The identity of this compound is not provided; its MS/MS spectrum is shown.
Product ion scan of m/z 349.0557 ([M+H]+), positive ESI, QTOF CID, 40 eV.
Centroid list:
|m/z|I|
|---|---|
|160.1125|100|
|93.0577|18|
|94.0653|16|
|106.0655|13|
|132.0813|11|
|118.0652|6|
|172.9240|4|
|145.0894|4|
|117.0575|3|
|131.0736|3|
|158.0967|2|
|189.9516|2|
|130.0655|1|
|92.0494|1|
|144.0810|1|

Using [M+H]+, the arithmetic 349.0557 - 1.0073 gives 348.0484 Da for M.
The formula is C16H17BrN2O2 (+3.1 ppm, RDBE 9).
Annotated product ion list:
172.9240 C5H2BrO2+, loss of C11H16N2
160.1125 C11H14N+, loss of C5H4BrNO2
132.0813 C9H10N+, loss of C7H8BrNO2
118.0652 C8H8N+, loss of C8H10BrNO2
106.0655 C7H8N+, loss of C9H10BrNO2
94.0653 C6H8N+, loss of C10H10BrNO2
93.0577 C6H7N+, loss of C10H11BrNO2
Here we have 5-bromo-N-[cyclopentyl(pyridin-2-yl)methyl]furan-2-carboxamide, C16H17BrN2O2, whose SMILES is O=C(NC(c1ccccn1)C1CCCC1)c1ccc(Br)o1.
